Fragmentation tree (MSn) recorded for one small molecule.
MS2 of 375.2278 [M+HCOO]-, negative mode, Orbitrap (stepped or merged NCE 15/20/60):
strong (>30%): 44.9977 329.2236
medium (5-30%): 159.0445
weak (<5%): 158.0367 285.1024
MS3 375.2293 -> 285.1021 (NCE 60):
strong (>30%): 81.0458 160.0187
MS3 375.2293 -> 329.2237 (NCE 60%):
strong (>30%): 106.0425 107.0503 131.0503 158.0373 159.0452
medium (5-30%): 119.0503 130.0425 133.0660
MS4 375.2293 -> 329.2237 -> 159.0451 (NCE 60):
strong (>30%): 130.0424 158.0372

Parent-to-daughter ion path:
C21H31N2O4- -(CH2O2)-> C20H29N2O2- -(C10H22N2)-> C10H7O2-
Formula: C20H30N2O2
Smiles: CCN(CC)CC1CCN(C(=O)C2CC2c2cccc(O)c2)CC1
Name: rac-3-[(1R,2R)-2-{4-[(diethylamino)methyl]piperidine-1-carbonyl}cyclopropyl]phenol
